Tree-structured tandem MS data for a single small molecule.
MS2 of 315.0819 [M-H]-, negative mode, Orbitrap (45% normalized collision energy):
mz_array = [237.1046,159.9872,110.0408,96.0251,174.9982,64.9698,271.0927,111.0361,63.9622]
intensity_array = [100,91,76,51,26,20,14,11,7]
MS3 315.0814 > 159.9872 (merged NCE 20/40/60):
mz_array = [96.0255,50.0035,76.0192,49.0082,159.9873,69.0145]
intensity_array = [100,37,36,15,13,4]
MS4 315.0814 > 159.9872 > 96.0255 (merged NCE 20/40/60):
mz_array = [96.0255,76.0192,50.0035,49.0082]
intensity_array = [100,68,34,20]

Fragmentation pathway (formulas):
C13H16FN2O4S- -(C8H13NO2)-> C5H3FNO2S- -(O2S)-> C5H3FN-
{"formula": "C13H17FN2O4S", "smiles": "CCC1(C(=O)O)CCN(S(=O)(=O)c2cncc(F)c2)CC1"}
